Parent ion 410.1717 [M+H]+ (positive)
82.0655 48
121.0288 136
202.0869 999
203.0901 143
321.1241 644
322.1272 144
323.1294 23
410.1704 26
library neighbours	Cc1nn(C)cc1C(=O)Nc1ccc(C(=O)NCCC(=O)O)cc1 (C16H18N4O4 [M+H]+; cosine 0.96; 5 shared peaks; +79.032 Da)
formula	C22H23N3O5
fragments	321.1241 C19H17N2O3+, 202.0869 C12H12NO2+, 82.0655 C5H8N+
smiles	C1CCCN(c2ccc(C(=O)Nc3ccc(C(=O)NCC(=O)OC)cc3)cc2)C1=O
instrument	Bruker timsTOF Pro 2
collision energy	stepped 20/40/60 eV
ccs	197.3
